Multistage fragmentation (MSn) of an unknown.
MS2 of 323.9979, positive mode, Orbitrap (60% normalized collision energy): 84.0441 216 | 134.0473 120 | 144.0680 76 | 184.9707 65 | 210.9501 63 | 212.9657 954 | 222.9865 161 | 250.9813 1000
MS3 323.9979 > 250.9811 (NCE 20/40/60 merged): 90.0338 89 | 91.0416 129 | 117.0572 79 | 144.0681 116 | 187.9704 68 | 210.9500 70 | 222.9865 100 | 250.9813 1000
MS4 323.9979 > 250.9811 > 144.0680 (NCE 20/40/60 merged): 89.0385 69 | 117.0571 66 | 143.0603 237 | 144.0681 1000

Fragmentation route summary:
C12H11BrN3O3+ -(C2H3NO2)-> C10H8BrN2O+ -(CBrO)-> C9H8N2+
1. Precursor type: [M+H]+
2. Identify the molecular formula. C12H10BrN3O3
3. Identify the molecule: 3-(3-bromo-7-oxo-5,7-dihydro-6H-pyrrolo[3,4-b]pyridin-6-yl)piperidine-2,6-dione
4. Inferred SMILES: O=C1CCC(N2Cc3cc(Br)cnc3C2=O)C(=O)N1
